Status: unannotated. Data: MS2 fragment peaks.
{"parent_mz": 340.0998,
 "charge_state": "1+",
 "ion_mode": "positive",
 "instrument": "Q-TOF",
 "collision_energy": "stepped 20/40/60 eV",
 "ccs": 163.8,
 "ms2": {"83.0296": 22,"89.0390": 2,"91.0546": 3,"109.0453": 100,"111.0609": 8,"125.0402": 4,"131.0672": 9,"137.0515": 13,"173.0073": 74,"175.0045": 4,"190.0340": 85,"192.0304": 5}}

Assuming [M+H]+, what neutral mass results? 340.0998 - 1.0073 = 339.0925 Da.
Of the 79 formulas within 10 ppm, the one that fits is C14H17F4NO2S (+2.7 ppm, RDBE 5).
With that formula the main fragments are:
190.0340 C7H9FNO2S+, loss of C7H9F3
173.0073 C7H6FO2S+, loss of C7H12F3N
137.0515 C4H11NO2S+, loss of C10H7F4
109.0453 C7H6F+, loss of C7H12F3NO2S; fluorobenzyl
83.0296 C5H4F+, loss of C9H14F3NO2S
Substructure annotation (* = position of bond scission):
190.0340 *NS(=O)(=O)c1cc(C)ccc1F
173.0073 *S(=O)(=O)c1cc(C)ccc1F
109.0453 *c1cc(C)ccc1F
Answer: C14H17F4NO2S, Cc1ccc(F)c(S(=O)(=O)NC2CCCCC2C(F)(F)F)c1
